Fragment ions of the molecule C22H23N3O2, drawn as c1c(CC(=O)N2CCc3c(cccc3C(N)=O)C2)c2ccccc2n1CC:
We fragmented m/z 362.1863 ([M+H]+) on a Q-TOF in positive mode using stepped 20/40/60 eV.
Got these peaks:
strong (>30%): 158.097 [C11H12N+]
medium (5-30%): 362.187 [C22H24N3O2+] 177.103 [C10H13N2O+] 143.074 [C10H9N+] 130.066 [C9H8N+] 117.070 [C9H9+]
weak (<5%): 345.161 [C22H21N2O2+] 115.055 [C9H7+]
